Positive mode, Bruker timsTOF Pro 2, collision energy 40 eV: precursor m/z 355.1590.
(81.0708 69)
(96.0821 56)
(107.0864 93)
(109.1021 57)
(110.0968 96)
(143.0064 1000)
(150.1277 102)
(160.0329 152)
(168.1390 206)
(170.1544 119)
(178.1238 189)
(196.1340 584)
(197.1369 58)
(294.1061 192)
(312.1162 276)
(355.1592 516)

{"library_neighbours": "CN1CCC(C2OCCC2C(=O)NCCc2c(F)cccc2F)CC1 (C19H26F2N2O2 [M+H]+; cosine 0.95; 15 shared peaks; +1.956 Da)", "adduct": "[M+H]+", "neutral_mass": "354.1510", "formula": "C18H24ClFN2O2", "smiles": "CN1CCC(C2OCCC2C(=O)NCc2c(F)cccc2Cl)CC1"}
